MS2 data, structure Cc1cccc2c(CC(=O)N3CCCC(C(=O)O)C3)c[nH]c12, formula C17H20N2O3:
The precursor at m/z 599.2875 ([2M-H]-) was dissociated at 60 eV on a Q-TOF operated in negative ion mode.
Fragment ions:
m/z=128.071 | I=100; m/z=255.150 | I=15; m/z=170.061 | I=13; m/z=299.140 | I=7; m/z=142.066 | I=6
Ion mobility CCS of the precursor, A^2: 234.3
